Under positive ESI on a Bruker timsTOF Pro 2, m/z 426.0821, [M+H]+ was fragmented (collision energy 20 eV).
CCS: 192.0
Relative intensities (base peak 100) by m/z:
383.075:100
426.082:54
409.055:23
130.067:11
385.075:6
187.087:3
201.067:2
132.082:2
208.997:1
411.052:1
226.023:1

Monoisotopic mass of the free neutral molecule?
425.0739
Formula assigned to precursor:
C21H21BrN3O2+
Can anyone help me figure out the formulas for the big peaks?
409.055 C21H18BrN2O2+, 383.075 C20H20BrN2O+, 130.067 C9H8N+
Which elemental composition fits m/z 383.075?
C20H20BrN2O+
Losses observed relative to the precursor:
H3N (ammonia) to 409.055; CHNO (isocyanic acid) to 383.075
Substructure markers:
130.067 = indolylmethyl (quinolinium)
Identify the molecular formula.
C21H20BrN3O2
What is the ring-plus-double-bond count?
13
Substructures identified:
amide, benzene ring, indole, pyrrolidine, aryl bromide
Known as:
1-{2-[2-(2-bromophenyl)pyrrolidin-1-yl]-2-oxoethyl}-1H-indole-3-carboxamide
Assigned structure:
C1CCC(c2ccccc2Br)N1C(=O)Cn1cc(C(N)=O)c2ccccc21
